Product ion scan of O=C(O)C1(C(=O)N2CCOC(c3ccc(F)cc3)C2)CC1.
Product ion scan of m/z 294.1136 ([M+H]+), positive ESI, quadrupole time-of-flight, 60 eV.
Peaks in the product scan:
148.057	250	C9H7FN+
146.054	179	C10H7F+
137.064	359	C8H8FN+
136.056	226	C8H7FN+
135.060	121	C9H8F+
135.048	189	C8H6FN+
133.046	206	C9H6F+
127.056	160	C7H8FO+
115.055	257
113.024	104
109.046	999	C7H6F+
103.056	148
101.039	243
95.013	324	C5H3O2+
91.055	128
77.038	98	C6H5+
Collision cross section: 164.4
